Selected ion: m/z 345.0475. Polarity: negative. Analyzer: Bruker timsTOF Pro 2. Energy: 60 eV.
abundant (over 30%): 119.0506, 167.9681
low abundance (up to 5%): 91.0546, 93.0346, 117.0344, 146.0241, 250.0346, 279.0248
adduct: [M-H]-
neutral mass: 346.0543
precursor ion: C17H14ClN2O2S-
fragments: 167.9681 C7H3ClNS-, 119.0506 C8H7O-, 91.0546 C7H7-
formula: C17H15ClN2O2S
rdbe: 11
groups: amide; phenol; benzene ring; pyridine; thiophene; aryl chloride
smiles: c1(C(=O)N(C)C(C)c2cccc(O)c2)sc2ncccc2c1Cl
